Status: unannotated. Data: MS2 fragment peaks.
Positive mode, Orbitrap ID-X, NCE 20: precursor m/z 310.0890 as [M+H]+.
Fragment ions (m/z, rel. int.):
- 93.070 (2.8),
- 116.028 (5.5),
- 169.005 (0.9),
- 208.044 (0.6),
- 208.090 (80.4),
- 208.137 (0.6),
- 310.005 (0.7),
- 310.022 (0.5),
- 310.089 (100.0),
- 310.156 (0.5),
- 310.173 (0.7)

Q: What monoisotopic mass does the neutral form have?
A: 309.0815
Q: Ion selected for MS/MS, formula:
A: C13H17ClN5S+
Q: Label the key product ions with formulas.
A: 208.090 C10H14N3S+, 116.028 C3H6N3S+
Q: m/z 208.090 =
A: C10H14N3S+
Q: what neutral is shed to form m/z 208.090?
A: C3H3ClN2
Q: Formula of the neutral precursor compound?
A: C13H16ClN5S
Q: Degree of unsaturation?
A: 8
Q: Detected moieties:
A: piperidine; pyrrolidine; pyrazole; aryl chloride
Q: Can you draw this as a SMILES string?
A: Cc1nsc(N2C3CCC2CC(n2cc(Cl)cn2)C3)n1
